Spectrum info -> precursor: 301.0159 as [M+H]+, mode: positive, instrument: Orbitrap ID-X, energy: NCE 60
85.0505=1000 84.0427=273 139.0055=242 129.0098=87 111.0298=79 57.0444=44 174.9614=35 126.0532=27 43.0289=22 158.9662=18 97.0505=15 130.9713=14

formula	C10H9ClN4O3S
smiles	Clc1ccc(S(=O)(=O)CC(=O)Nc2ncn[nH]2)cc1
